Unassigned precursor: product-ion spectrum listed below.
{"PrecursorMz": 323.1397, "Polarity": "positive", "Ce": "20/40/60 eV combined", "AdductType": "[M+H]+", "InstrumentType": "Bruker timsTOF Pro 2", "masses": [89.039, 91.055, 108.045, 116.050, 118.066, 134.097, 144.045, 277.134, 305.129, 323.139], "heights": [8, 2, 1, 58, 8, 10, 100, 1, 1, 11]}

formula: C19H18N2O3
groups: carboxylic acid, amide, benzene ring, indole
smiles: CC(C)(C(=O)O)c1ccc(NC(=O)c2cccc3cc[nH]c23)cc1
